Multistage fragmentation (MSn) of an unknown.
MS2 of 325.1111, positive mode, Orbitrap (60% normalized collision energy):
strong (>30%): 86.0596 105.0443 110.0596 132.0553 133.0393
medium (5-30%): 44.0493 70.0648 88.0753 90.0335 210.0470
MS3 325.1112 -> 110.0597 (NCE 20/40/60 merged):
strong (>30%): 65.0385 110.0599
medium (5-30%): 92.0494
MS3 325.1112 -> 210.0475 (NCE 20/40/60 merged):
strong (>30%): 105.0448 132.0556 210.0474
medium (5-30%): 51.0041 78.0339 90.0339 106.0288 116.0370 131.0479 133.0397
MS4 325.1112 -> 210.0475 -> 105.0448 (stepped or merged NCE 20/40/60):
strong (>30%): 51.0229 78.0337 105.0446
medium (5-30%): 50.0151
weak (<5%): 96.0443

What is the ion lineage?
C14H15F2N4O3+ -(C5H9NO2)-> C9H6F2N3O+ -(C3HF2NO)-> C6H5N2+
1. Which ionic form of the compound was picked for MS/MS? [M+H]+
2. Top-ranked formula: C14H14F2N4O3
3. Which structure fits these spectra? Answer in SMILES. O=C(Nc1ccc(-c2noc(C(F)F)n2)cc1)N1CCCCO1
